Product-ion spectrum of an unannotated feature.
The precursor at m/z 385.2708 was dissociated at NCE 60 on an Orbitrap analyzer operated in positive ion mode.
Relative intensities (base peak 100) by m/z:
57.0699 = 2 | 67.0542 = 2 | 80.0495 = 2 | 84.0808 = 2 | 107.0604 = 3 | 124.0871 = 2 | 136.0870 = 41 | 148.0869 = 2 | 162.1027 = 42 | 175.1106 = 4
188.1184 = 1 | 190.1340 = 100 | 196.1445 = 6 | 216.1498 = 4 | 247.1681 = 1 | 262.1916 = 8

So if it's [M+H]+, the molecule itself is 385.2708 - 1.0073 = 384.2635 Da.
14 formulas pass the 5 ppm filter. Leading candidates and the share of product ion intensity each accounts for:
C21H32N6O -0.6 ppm, 100%
C18H33FN6O2 -3.6 ppm, 98%
C19H37N4O2P -4.9 ppm, 98%
Formula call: C21H32N6O | -0.6 ppm | RDBE 9
Consistent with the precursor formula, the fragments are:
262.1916 C15H24N3O+, loss of C6H9N3
216.1498 C13H18N3+, loss of C8H15N3O
196.1445 C10H18N3O+, loss of C11H15N3
190.1340 C11H16N3+, loss of C10H17N3O
162.1027 C9H12N3+, loss of C12H21N3O
136.0870 C7H10N3+, loss of C14H23N3O
Fragment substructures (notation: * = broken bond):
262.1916 *CCCC(C*)Nc1cc(COC)nc(C(C)(C)C)n1
196.1445 *Nc1cc(COC)nc(C(C)(C)C)n1
190.1340 *C1CCCN(c2cc(CC)ncn2)C1
Structure: C1(Nc2cc(COC)nc(C(C)(C)C)n2)CCCN(c2cc(CC)ncn2)C1 (C21H32N6O).
